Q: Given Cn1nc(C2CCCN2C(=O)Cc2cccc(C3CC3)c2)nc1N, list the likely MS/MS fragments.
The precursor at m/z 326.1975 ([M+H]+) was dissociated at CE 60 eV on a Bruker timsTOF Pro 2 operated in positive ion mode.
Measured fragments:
78.0341 20
91.0546 57
95.0607 33
99.0669 69
111.0669 32
115.0543 30
116.0622 41
129.0698 16
131.0860 36
135.0663 11
136.0747 12
151.0986 100
CCS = 182.6
